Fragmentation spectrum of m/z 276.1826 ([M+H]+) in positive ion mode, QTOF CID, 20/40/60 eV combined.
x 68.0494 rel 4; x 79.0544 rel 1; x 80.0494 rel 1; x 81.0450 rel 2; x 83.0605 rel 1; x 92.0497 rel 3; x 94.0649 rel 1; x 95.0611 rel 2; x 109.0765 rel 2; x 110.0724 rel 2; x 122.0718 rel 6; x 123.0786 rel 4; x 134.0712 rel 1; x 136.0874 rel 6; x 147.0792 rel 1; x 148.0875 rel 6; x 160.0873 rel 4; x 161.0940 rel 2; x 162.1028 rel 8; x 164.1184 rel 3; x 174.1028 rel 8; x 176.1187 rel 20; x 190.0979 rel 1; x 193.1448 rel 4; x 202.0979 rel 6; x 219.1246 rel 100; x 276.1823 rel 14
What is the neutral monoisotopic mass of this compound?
275.1746
Neutral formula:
C14H21N5O
Annotated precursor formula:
C14H22N5O+
Which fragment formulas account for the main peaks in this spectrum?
219.1246 C11H15N4O+; 202.0979 C11H12N3O+; 176.1187 C10H14N3+; 174.1028 C10H12N3+; 162.1028 C9H12N3+; 148.0875 C8H10N3+; 136.0874 C7H10N3+; 122.0718 C6H8N3+
Output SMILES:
O=C(NC1CC1)N1CCCC(c2n[nH]c(C3CC3)n2)C1
